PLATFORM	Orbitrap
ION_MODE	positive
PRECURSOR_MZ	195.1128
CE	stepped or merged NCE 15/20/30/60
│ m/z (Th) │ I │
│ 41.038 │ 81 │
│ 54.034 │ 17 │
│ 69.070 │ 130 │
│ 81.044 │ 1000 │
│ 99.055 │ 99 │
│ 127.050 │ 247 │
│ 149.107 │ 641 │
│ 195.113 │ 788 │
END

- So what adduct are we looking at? [M+H]+
- Formula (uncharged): C10H14N2O2
- Structure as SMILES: O=C(O)Cc1ccn(C2CCCC2)n1
